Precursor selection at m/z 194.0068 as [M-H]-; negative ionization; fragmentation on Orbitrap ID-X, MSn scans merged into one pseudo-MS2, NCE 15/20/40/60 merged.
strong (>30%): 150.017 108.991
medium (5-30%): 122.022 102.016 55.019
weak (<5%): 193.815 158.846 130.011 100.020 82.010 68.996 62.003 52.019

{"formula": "C6H4F3NO3", "neutral_losses": "CO2 (carbon dioxide) to 150.017", "smiles": "Cc1nc(C(F)(F)F)c(C(=O)O)o1"}
